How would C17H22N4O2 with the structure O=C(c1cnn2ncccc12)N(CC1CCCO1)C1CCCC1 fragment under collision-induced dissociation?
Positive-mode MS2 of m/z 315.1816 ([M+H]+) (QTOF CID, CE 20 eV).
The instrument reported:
picco 128.0714: 4 "C6H10NO2+"
picco 146.0357: 100 "C7H4N3O+"
picco 196.1342: 8 "C11H18NO2+"
picco 247.1196: 35 "C12H15N4O2+"
picco 315.1822: 79 "C17H23N4O2+"
